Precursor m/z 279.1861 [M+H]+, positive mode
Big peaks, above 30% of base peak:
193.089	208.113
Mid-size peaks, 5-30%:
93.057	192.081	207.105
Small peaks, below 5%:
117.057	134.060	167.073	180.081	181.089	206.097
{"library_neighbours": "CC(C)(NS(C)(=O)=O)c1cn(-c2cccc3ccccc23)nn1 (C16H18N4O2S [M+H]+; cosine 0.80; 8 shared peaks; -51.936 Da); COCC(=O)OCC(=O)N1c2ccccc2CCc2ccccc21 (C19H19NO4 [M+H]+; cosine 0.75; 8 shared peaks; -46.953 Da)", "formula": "C19H22N2", "fragments": "208.113 C15H14N+; 193.089 C14H11N+; 192.081 C14H10N+", "neutral_losses": "C4H9N (pyrrolidine) to 208.113", "class": "Styrenes", "name": "triprolidine", "smiles": "Cc1ccc(C(=CCN2CCCC2)c2ccccn2)cc1", "instrument": "Orbitrap ID-X", "collision_energy": "NCE 60"}
